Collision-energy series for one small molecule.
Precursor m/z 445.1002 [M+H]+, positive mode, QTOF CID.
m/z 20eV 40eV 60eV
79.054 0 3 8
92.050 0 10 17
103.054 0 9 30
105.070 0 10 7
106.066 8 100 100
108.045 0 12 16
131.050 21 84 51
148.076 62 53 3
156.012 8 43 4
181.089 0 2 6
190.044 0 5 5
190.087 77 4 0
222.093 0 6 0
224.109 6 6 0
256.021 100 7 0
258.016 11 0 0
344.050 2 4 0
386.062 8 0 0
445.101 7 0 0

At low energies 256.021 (C9H10N3O2S2+) dominates the spectrum; 106.066 (C7H8N+) does so at high energies.
Which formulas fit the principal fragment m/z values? 256.021 C9H10N3O2S2+, 190.087 C11H12NO2+, 156.012 C6H6NO2S+, 148.076 C9H10NO+, 131.050 C9H7O+, 106.066 C7H8N+, 105.070 C8H9+, 103.054 C8H7+. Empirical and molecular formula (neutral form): C20H20N4O4S2. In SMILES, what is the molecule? CC(=O)NC(CC(=O)Nc1ccc(S(=O)(=O)Nc2nccs2)cc1)c1ccccc1.
